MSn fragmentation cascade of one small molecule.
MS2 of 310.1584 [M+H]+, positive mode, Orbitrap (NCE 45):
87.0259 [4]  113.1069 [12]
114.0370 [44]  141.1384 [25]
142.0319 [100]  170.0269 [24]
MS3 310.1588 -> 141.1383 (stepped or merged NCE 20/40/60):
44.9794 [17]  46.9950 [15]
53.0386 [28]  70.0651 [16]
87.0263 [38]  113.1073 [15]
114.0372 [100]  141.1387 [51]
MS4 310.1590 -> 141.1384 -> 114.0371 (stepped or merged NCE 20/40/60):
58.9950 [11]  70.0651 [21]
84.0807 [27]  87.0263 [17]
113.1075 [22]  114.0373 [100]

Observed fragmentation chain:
C15H24N3O2S+ -(C7H7NO2S)-> C8H17N2+
Question: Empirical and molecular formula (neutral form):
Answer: C15H23N3O2S
Question: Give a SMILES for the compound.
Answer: Cc1sc(=O)n(CC(=O)N2CCC(N3CCCC3)C2)c1C
